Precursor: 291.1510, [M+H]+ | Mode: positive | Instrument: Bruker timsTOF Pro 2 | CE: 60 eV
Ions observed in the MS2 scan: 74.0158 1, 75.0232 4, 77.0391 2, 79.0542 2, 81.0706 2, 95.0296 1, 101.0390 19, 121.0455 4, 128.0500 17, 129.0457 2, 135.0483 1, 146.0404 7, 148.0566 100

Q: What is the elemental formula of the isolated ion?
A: C16H20FN2O2+
Q: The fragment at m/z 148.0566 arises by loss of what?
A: C7H13NO2
Q: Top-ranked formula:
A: C16H19FN2O2
Q: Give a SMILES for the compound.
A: O=C(Cc1c[nH]c2cc(F)ccc12)NCC1CCCCO1
